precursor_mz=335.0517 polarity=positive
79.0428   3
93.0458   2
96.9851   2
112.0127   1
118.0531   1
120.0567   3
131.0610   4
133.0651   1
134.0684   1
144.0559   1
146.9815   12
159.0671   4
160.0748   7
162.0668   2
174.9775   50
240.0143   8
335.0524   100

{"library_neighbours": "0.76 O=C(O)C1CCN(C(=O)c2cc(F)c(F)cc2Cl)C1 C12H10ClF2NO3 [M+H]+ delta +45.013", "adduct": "[M+H]+", "formula": "C15H9ClF2N4O", "fragments": "240.0143 C10H5ClF2N3+, 174.9775 C7H2ClF2O+, 146.9815 C6H2ClF2+", "smiles": "Fc1c(C(=O)Nc2ccnn2-c2ccncc2)ccc(F)c1Cl", "name": "3-chloro-2,4-difluoro-N-[1-(pyridin-4-yl)-1H-pyrazol-5-yl]benzamide", "instrument": "Bruker timsTOF Pro 2", "collision_energy": "20/40/60 eV combined", "ccs": "174.9"}
